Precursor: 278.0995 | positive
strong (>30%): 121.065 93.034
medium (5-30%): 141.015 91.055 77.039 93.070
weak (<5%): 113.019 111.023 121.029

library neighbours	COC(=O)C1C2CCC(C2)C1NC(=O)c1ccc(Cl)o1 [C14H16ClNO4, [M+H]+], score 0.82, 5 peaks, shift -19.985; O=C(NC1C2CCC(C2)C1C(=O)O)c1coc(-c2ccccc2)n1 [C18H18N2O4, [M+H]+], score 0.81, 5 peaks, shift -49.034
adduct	[M+H-CH3OH]+
candidate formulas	C8H19ClF3N5O2 (+1.6 ppm), C16H17F2NO3 (+2.6 ppm), C10H19F4NO5 (-4.8 ppm); 33 CHNOPSFCl formulas within 10 ppm
formula	C16H17F2NO3
precursor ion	C15H14F2NO2+
smiles	O(C)C(=O)C1C2CCC(C2)C1NC(=O)c1c(F)cccc1F
instrument	Bruker timsTOF Pro 2
collision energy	40 eV
